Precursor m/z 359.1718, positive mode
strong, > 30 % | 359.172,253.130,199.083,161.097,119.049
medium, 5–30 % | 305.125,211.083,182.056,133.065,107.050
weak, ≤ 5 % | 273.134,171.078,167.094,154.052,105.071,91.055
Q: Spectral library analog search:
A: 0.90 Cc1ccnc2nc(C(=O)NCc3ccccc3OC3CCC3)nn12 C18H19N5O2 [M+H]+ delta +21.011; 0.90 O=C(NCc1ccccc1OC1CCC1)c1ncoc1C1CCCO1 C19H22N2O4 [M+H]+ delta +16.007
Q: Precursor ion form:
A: [M+H]+
Q: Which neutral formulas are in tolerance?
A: C11H22N10O2S (-0.7 ppm), C18H22N4O4 (+1.2 ppm), C16H27FN4S2 (-4.4 ppm), C18H22F4N2O (-6.4 ppm), C15H32Cl2N2OS (+9.2 ppm); 67 CHNOPSFCl formulas within 10 ppm
Q: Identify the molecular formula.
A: C18H22N4O4
Q: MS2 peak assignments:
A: 211.083 C8H11N4O3+; 199.083 C7H11N4O3+; 161.097 C11H13O+; 133.065 C9H9O+; 119.049 C8H7O+
Q: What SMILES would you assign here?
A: O=C(NCc1ccccc1OCC1CC1)c1cn(C2COCC2O)nn1
Q: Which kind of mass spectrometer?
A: Bruker timsTOF Pro 2
Q: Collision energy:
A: 20 eV
Q: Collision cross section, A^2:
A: 269.7
